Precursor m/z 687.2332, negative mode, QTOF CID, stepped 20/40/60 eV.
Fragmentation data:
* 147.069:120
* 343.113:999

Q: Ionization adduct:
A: [2M-H]-
Q: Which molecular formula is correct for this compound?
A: C18H20N2O3S
Q: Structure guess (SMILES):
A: CC(=O)Nc1cc(S(=O)(=O)Nc2ccc3c(c2)CCC3)ccc1C
Q: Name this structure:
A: N-{5-[(2,3-dihydro-1H-inden-5-yl)sulfamoyl]-2-methylphenyl}acetamide
